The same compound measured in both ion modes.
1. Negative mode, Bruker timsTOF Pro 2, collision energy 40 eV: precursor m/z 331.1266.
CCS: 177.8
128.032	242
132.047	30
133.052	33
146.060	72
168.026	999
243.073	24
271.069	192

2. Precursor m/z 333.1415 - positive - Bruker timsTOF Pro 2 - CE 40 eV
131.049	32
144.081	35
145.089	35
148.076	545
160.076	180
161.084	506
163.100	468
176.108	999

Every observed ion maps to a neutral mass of 332.1339 from 331.1266 as [M-H]-, 332.1342 from 333.1415 as [M+H]+.
1. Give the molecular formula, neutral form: C18H18F2N2O2
2. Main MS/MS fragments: from the [M+H]+ precursor, 148.076 C9H10NO+, 145.089 C10H11N+, 144.081 C10H10N+, 131.049 C9H7O+
3. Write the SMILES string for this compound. COc1cccc2c1N(CC(=O)Nc1cc(F)cc(F)c1)CCC2
